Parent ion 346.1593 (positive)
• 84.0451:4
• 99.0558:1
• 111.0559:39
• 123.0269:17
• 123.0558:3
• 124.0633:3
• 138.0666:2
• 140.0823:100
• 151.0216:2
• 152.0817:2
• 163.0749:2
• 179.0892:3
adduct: [M+H]+
neutral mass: 345.1511
candidate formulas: C13H26F3N3S2 (0.0 ppm), C18H23N3O2S (+2.7 ppm), C10H28ClN7S2 (-4.6 ppm); 59 CHNOPSFCl formulas within 10 ppm
formula: C18H23N3O2S
precursor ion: C18H24N3O2S+
smiles: Cc1cc(=O)[nH]c(CNC(=O)CSc2ccc(C(C)(C)C)cc2)n1
instrument: Bruker timsTOF Pro 2
collision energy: 40 eV
ccs: 182.9
